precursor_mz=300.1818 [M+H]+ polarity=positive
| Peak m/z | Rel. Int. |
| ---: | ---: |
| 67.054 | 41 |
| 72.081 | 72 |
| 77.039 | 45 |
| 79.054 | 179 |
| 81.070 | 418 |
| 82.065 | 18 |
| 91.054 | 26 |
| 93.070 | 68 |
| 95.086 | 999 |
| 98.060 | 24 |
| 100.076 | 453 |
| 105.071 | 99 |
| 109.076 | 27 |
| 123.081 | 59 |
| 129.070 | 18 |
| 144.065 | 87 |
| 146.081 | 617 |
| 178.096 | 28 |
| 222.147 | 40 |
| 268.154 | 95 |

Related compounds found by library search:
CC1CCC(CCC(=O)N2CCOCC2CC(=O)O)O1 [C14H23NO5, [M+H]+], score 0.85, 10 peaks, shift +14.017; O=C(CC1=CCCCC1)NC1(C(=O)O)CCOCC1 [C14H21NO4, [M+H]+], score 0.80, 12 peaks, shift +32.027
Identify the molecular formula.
C15H25NO5
What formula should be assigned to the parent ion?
C15H26NO5+
Report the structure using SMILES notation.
COC1CCCC(CC(=O)N2CC(C)OC(C(=O)O)C2)C1
MS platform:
Bruker timsTOF Pro 2
Which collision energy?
40 eV
